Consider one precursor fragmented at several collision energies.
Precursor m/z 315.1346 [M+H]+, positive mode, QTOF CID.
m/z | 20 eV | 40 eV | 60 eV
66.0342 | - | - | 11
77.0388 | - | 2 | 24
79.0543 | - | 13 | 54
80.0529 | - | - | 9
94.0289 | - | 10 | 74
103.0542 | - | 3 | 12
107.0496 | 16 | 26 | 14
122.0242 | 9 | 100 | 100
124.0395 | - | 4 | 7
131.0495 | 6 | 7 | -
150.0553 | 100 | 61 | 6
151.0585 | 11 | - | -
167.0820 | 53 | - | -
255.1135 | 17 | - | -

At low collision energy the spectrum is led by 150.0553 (C8H8NO2+); at high energy, 122.0242 (C6H4NO2+) takes over.
{"formula": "C17H18N2O4", "smiles": "CCOc1ncccc1C(=O)NC(CC(=O)O)c1ccccc1", "name": "3-[(2-ethoxypyridin-3-yl)formamido]-3-phenylpropanoic acid"}
